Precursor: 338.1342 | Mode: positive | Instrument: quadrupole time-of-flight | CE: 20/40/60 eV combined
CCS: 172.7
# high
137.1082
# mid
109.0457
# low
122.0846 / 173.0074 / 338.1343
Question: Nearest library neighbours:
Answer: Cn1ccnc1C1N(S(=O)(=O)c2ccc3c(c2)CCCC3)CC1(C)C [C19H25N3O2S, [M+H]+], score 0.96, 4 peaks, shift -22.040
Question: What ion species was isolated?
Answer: [M+H]+
Question: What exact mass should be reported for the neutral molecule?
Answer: 337.1260
Question: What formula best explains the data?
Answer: C16H20FN3O2S
Question: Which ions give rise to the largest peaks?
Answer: 173.0074 C7H6FO2S+, 109.0457 C7H6F+
Question: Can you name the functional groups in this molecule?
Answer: sulfonamide; benzene ring; imidazole; aryl fluoride
Question: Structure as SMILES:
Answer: Cc1cccc(F)c1S(=O)(=O)N1CC(C)(C)C1c1nccn1C
